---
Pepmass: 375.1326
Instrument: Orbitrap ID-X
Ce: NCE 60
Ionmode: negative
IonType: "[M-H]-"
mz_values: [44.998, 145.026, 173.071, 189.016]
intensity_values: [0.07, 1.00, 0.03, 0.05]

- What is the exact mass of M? 376.1399
- Which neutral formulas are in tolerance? C20H19F3N2O2 (0.0 ppm), C10H26ClFN8S2 (+1.2 ppm), C12H23F3N4O4S (+1.8 ppm), C13H25FO11 (+4.7 ppm); 56 CHNOPSFCl formulas within 5 ppm
- Composition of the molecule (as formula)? C20H19F3N2O2
- Assign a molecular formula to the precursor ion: C20H18F3N2O2-
- Resolved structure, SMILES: Cc1cc(NC(=O)c2ccccc2C(F)(F)F)ccc1N1CCCCC1=O
